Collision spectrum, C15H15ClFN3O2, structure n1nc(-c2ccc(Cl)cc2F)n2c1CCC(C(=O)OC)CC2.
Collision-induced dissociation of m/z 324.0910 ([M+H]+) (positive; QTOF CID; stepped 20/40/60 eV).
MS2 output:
    156.002 0.15
    198.024 0.02 <C8H6ClFN3+>
    210.024 0.07 <C9H6ClFN3+>
    224.039 0.04 <C10H8ClFN3+>
    236.040 0.04 <C11H8ClFN3+>
    248.039 0.06 <C12H8ClFN3+>
    262.055 0.02 <C13H10ClFN3+>
    264.071 0.48 <C13H12ClFN3+>
    292.065 0.04 <C14H12ClFN3O+>
    324.092 1.00 <C15H16ClFN3O2+>
